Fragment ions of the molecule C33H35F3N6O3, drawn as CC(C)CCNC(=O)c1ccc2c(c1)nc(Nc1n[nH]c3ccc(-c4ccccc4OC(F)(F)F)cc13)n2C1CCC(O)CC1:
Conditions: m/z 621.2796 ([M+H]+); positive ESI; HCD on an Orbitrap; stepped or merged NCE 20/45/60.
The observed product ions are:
- Tall (above 30% of base peak): 523.207,410.123,621.279,232.057
- Medium (5-30%): 249.052,132.055,370.109,252.061
